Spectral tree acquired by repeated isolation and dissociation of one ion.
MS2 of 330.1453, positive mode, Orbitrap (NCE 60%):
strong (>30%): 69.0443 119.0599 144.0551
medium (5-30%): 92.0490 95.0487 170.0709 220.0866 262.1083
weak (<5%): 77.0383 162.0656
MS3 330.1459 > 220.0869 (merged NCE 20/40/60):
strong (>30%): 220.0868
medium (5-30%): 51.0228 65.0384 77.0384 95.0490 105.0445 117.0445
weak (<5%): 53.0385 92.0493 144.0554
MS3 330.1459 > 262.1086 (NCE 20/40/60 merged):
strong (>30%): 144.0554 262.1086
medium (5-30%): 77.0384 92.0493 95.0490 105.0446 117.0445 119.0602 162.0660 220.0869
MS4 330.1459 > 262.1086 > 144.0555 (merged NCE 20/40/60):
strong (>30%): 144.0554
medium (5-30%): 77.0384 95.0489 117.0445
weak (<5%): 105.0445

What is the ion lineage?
C18H16N7+ -(C3H4N2)-> C15H12N5+
{"adduct": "[M+H]+", "formula": "C18H15N7", "smiles": "c1ccc(Nc2nc(Nc3ccccc3)nc(-n3cccn3)n2)cc1"}
